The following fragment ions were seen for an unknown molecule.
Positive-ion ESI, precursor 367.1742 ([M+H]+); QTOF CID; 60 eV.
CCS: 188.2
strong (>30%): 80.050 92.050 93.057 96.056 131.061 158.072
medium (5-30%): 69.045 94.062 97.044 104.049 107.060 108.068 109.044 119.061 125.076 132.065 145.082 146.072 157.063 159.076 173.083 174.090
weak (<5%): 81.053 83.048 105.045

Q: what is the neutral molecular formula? C18H21F3N4O
Q: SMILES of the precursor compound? O=C(CC1CCC(C(F)(F)F)CC1)Nc1cnn(Cc2ccncc2)c1
